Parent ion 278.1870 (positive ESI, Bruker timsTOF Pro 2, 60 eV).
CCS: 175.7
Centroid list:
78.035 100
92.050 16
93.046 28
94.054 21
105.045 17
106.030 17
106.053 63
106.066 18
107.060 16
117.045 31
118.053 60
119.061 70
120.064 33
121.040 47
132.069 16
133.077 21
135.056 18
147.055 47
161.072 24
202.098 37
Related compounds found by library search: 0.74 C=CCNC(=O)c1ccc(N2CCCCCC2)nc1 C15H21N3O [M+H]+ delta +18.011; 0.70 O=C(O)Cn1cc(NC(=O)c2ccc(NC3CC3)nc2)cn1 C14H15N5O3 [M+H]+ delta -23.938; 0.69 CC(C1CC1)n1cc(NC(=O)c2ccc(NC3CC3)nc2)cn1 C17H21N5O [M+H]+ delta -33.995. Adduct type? [M+H]+. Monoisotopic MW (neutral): 277.1790. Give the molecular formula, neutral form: C15H23N3O2. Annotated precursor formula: C15H24N3O2+. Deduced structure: CC(C)CC(O)CNc1ccc(C(=O)NCC=C)cn1.
